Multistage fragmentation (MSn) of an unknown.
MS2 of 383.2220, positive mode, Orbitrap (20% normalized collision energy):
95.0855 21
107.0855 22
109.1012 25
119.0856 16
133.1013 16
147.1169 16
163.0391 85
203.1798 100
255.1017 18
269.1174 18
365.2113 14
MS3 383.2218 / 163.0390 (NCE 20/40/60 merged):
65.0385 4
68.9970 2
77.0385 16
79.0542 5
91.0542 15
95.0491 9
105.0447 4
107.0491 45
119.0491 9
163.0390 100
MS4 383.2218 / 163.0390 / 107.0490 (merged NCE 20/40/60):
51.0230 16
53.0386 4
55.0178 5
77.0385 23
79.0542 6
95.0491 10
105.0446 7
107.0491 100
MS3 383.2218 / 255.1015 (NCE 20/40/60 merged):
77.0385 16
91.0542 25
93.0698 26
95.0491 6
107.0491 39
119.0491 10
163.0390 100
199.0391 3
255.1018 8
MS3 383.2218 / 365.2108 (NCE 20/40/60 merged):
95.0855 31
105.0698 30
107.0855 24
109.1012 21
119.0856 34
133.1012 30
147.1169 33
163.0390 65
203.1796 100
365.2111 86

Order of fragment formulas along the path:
C24H31O4+, minus C15H24O gives C9H7O3+, minus C2O2 gives C7H7O+
C24H31O4+, minus C8H16O gives C16H15O3+
C24H31O4+, minus H2O gives C24H29O3+
Question: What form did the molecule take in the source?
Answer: [M+H]+
Question: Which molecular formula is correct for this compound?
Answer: C24H30O4
Question: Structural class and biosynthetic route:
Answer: Shikimates and Phenylpropanoids > Coumarins
Question: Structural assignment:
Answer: CC1=CCC2C(C)(C)C(O)CCC2(C)C1COc1ccc2ccc(=O)oc2c1
Question: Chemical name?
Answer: (3'alpha,5'alpha,9'xi,10'beta)-O-(3-Hydroxy-7-drimen-11-yl)umbelliferone
